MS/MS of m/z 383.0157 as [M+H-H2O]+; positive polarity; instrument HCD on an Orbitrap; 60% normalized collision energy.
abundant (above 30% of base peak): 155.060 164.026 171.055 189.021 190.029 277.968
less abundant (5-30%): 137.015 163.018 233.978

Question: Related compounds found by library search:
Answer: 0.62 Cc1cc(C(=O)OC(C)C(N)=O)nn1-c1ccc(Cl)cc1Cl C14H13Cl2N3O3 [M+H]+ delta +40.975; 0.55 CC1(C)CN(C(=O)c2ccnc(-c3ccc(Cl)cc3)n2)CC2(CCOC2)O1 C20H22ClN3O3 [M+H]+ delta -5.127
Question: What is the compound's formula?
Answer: C16H18BrClN2O3
Question: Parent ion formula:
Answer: C16H17BrClN2O2+
Question: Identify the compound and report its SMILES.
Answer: CCOC(=O)c1nc(Br)n(C(C)C)c1C(O)c1ccc(Cl)cc1
